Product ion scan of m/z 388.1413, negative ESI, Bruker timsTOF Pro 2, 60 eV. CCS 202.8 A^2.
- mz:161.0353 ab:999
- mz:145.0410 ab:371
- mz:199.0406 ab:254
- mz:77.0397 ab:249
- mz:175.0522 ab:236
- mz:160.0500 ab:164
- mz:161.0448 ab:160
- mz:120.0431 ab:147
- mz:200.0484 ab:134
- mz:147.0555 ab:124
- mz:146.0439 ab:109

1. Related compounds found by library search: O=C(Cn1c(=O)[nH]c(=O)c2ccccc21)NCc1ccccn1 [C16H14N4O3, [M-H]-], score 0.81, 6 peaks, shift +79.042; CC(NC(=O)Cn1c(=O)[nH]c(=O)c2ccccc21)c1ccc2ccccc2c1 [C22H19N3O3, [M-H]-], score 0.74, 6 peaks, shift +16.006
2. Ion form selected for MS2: [M-H]-
3. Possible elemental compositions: C21H19N5O3 (-0.5 ppm), C12H28ClN5O5S (-3.6 ppm), C12H27N3O9S (+4.6 ppm), C16H25F2N5S2 (-8.7 ppm); 105 CHNOPSFCl formulas within 10 ppm
4. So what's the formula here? C21H19N5O3
5. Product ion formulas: 200.0484 C10H6N3O2-; 175.0522 C9H7N2O2-; 161.0353 C8H5N2O2-; 145.0410 C8H5N2O-; 77.0397 C6H5-
6. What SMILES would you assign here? O=C(Cn1c(=O)[nH]c(=O)c2ccccc21)NCc1ccc(Cn2ccnc2)cc1
7. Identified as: 2-(2,4-dioxo-1,2,3,4-tetrahydroquinazolin-1-yl)-N-({4-[(1H-imidazol-1-yl)methyl]phenyl}methyl)acetamide
